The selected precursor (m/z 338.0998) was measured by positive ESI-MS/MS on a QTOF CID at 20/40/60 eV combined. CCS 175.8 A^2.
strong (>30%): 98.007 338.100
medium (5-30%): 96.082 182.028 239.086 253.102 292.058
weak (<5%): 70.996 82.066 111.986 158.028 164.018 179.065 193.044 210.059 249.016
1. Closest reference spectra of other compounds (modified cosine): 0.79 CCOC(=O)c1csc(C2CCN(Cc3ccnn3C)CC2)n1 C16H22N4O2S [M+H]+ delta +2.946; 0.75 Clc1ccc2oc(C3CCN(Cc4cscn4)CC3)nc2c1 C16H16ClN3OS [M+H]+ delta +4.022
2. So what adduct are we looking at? [M+H]+
3. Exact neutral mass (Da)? 337.0919
4. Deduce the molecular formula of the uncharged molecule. C15H19N3O2S2
5. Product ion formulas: 292.058 C13H14N3OS2+; 253.102 C12H17N2O2S+; 239.086 C11H15N2O2S+; 210.059 C10H12NO2S+; 182.028 C8H8NO2S+; 98.007 C4H4NS+; 96.082 C6H10N+; 82.066 C5H8N+
6. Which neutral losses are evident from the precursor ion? C2H6O (ethanol) to 292.058
7. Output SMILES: CCOC(=O)c1csc(C2CCN(Cc3cncs3)CC2)n1
8. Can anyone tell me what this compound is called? ethyl 2-{1-[(1,3-thiazol-5-yl)methyl]piperidin-4-yl}-1,3-thiazole-4-carboxylate
